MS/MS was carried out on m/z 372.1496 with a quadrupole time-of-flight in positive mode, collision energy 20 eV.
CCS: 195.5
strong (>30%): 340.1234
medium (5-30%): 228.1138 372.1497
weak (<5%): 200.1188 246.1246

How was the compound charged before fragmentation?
[M+H]+
Formulas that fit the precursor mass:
C18H21N5O2S (+2.0 ppm), C15H19F2N5O4 (+4.9 ppm), C15H27F2NO3S2 (+6.1 ppm), C18H18FN5O3 (+8.0 ppm), C14H25Cl2F2N5 (-8.6 ppm); 82 CHNOPSFCl formulas within 10 ppm
What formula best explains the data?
C18H21N5O2S
Sum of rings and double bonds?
11
What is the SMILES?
COCc1csc(NC(=O)c2nc(C)n(-c3ccccc3C(C)C)n2)n1
